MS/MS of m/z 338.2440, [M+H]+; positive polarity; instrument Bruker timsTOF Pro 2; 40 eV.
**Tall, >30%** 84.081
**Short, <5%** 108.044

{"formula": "C18H31N3O3", "smiles": "CN(C(=O)CN1CCCC1)C1CCN(C(=O)COC2CCCC2)C1", "name": "N-{1-[2-(cyclopentyloxy)acetyl]pyrrolidin-3-yl}-N-methyl-2-(pyrrolidin-1-yl)acetamide"}
